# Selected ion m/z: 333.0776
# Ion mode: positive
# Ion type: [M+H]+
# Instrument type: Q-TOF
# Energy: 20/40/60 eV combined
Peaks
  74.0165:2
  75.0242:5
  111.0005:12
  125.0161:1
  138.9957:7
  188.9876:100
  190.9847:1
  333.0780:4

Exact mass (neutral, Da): 332.0694
Neutral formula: C14H18Cl2N2O3
Which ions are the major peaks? 188.9876 C8H7Cl2O+, 138.9957 C7H4ClO+, 111.0005 C6H4Cl+
Structural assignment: COc1cc(Cl)c(CN2CCOC(C)C2C(N)=O)cc1Cl
